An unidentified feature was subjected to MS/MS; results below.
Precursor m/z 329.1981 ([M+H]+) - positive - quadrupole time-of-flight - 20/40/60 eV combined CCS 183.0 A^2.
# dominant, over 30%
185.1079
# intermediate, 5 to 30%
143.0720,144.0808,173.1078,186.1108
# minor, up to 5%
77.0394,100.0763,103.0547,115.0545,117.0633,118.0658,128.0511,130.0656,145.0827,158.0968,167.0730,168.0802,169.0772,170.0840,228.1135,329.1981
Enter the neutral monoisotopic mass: 328.1899. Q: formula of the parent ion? C18H25N4O2+. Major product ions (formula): 185.1079 C12H13N2+; 173.1078 C11H13N2+. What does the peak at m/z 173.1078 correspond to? C11H13N2+. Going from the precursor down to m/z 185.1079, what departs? C6H12N2O2. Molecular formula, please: C18H24N4O2. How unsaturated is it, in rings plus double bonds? 9. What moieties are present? amide, secondary amine, benzene ring, morpholine, pyrazole. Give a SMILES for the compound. c1(CNC(=O)C2NCCOC2C)c(C)nn(-c2ccccc2)c1C.
